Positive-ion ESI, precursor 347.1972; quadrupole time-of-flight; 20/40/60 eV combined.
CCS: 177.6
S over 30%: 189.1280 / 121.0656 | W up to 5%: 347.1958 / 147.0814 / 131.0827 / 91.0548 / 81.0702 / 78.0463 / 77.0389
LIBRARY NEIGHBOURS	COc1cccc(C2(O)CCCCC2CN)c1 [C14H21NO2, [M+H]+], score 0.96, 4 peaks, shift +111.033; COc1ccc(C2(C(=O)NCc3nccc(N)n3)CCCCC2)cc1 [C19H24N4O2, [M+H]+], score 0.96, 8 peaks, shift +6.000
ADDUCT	[M+H]+
FORMULA	C19H26N2O4
DIAGNOSTIC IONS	77.0389 = phenyl
RDBE	8
SMILES	COc1ccc(C2(C(=O)N3CCOC(C(N)=O)C3)CCCCC2)cc1
NAME	4-[1-(4-methoxyphenyl)cyclohexanecarbonyl]morpholine-2-carboxamide
